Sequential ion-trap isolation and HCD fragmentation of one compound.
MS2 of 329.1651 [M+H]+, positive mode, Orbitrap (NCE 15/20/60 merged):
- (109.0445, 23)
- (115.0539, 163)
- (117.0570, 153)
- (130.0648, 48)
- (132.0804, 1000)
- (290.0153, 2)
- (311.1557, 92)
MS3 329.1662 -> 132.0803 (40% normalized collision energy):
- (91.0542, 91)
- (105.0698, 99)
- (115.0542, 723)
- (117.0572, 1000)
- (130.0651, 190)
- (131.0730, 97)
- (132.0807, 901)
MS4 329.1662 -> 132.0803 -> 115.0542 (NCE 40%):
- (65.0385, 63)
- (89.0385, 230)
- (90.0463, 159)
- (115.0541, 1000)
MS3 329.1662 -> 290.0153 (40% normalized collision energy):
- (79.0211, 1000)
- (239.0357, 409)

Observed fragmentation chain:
C19H22FN2O2+ -(C10H12FNO2)-> C9H10N+ -(H3N)-> C9H7+
1. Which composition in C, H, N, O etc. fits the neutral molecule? C19H21FN2O2
2. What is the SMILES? CC(Cc1ccccc1F)NC(=O)NC1Cc2ccccc2C1O
3. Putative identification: rac-1-[1-(2-fluorophenyl)propan-2-yl]-3-[(1R,2R)-1-hydroxy-2,3-dihydro-1H-inden-2-yl]urea
